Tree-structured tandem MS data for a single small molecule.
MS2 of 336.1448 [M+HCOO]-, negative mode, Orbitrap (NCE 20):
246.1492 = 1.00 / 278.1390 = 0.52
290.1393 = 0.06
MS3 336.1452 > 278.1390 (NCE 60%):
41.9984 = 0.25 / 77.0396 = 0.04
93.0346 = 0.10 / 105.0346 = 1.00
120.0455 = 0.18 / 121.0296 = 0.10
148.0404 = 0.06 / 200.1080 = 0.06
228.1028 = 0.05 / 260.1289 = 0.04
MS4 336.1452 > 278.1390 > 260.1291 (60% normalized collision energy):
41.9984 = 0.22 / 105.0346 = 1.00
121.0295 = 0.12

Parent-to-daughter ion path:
C17H22NO6- -(C2H2O2)-> C15H20NO4- -(H2O)-> C15H18NO3-
Predicted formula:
C16H21NO4
In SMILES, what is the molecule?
COC1CCCCC1NC(=O)c1cccc(CC(=O)O)c1
